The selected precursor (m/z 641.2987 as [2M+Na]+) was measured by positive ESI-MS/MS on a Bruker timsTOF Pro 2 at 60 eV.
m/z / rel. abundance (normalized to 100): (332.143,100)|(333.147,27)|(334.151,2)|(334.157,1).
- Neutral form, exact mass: 309.1540
- What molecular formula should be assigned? C17H21F2NO2
- Assigned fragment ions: 332.143 C17H21F2NNaO2+
